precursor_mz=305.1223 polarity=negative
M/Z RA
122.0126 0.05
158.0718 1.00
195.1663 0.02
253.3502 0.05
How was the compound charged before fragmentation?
[M-H]-
Molecular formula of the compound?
C15H16F2N4O
Can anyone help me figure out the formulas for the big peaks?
158.0718 C9H8N3-
Any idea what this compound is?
N-(2,2-difluorocyclopentyl)-5-(1-methyl-1H-pyrazol-4-yl)pyridine-3-carboxamide
SMILES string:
Cn1cc(-c2cncc(C(=O)NC3CCCC3(F)F)c2)cn1
MS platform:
Bruker timsTOF Pro 2
CE:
40 eV
Collision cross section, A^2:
190.8
